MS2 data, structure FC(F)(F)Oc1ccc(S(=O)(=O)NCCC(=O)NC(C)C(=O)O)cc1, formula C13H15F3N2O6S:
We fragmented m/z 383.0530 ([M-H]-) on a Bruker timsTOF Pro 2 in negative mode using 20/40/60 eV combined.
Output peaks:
strong (>30%): 142.051 [C6H8NO3-] 239.995
medium (5-30%): 84.991 [CF3O-] 88.041 [C3H6NO2-] 383.055 [C13H14F3N2O6S-]
weak (<5%): 98.062 [C5H8NO-] 110.042 176.033
CCS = 178.7
